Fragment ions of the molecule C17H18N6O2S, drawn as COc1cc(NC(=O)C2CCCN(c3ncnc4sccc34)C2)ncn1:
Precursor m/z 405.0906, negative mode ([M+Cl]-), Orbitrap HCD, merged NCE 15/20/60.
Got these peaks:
<mzs>44.9979 63.9619 109.0276 124.0510 150.0123 176.0280 184.0429 240.9891 369.1139</mzs>
<intensities>6 5 35 76 7 14 9 4 100</intensities>
<assignment>"" "" "" "C5H6N3O-" "" "" "" "" "C17H17N6O2S-"</assignment>
